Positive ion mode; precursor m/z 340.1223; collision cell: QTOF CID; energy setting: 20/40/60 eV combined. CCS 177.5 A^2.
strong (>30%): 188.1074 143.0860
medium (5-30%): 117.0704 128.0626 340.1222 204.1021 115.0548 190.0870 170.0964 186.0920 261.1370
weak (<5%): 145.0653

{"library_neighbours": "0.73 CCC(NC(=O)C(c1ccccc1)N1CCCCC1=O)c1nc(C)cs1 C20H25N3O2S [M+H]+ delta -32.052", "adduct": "[M+H]+", "formula": "C16H21NO5S", "rdbe": "7", "smiles": "CC(C(=O)N1CCC(c2ccccc2C(=O)O)CC1)S(C)(=O)=O"}
